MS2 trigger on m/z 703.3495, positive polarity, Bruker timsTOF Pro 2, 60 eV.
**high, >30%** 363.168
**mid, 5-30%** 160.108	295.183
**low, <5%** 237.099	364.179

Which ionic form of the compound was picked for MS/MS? [2M+Na]+
Proposed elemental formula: C20H24N2O3
Assign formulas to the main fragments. 363.168 C20H24N2NaO3+, 295.183 C19H23N2O+, 237.099 C13H14N2NaO+
Putative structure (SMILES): Cc1ccc(-c2nc(CN3C(C(=O)O)CC4CCCCC43)co2)cc1
